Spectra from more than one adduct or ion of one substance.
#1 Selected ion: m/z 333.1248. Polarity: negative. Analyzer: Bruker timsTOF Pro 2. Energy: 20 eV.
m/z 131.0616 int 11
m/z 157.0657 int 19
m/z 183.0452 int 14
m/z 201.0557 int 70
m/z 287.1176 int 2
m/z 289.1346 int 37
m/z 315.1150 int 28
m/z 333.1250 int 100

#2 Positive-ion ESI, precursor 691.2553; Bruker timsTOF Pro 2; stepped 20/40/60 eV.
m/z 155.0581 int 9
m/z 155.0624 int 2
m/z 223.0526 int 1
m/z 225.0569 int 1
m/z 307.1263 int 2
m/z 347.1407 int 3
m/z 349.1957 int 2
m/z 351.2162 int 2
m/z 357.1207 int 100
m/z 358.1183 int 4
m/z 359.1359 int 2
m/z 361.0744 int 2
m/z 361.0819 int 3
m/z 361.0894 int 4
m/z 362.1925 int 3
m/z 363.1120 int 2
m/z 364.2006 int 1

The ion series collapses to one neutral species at 334.1321 from 333.1248 as [M-H]-; 334.1330 from 691.2553 as [2M+Na]+.
formula: C20H18N2O3
fragments: from the [M-H]- precursor, 315.1150 C20H15N2O2-, 289.1346 C19H17N2O-, 201.0557 C12H9O3-, 183.0452 C12H7O2-, 157.0657 C11H9O-
smiles: N#CCc1ccc(NC(=O)CC2(C(=O)O)Cc3ccccc3C2)cc1
name: 2-({[4-(cyanomethyl)phenyl]carbamoyl}methyl)-2,3-dihydro-1H-indene-2-carboxylic acid
